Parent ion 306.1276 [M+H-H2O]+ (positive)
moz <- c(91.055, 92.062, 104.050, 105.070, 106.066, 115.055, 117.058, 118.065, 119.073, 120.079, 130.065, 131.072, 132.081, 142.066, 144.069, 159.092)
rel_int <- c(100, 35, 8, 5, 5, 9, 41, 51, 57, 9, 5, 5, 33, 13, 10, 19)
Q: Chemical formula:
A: C15H21N3O3S
Q: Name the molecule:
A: 1-(butan-2-yl)-N-[5-(hydroxymethyl)-2-methylphenyl]-1H-imidazole-4-sulfonamide
Q: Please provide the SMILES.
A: CCC(C)n1cnc(S(=O)(=O)Nc2cc(CO)ccc2C)c1
Q: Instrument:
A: Bruker timsTOF Pro 2
Q: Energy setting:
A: 60 eV
Q: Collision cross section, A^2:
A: 170.8
